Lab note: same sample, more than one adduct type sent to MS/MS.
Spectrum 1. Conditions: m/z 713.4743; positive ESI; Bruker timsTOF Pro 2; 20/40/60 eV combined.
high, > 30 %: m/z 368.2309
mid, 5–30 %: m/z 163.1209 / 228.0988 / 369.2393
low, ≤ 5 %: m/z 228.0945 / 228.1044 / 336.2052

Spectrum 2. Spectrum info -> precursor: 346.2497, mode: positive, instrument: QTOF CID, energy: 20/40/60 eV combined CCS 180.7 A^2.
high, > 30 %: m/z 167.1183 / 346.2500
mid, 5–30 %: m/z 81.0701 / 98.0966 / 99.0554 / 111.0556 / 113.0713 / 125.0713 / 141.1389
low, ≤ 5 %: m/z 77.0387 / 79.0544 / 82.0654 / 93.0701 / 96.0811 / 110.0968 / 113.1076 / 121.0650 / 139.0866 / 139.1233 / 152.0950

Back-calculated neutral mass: 345.2425 from 713.4743 as [2M+Na]+, 345.2424 from 346.2497 as [M+H]+.
formula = C20H31N3O2
fragments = from the [M+H]+ precursor, 167.1183 C9H15N2O+; 141.1389 C8H17N2+; 125.0713 C6H9N2O+; 111.0556 C5H7N2O+; 99.0554 C4H7N2O+
smiles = CC(C)Oc1ccc(CCNC(=O)N2CCC3CCC(C2)N3C)cc1
name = 9-methyl-N-{2-[4-(propan-2-yloxy)phenyl]ethyl}-3,9-diazabicyclo[4.2.1]nonane-3-carboxamide
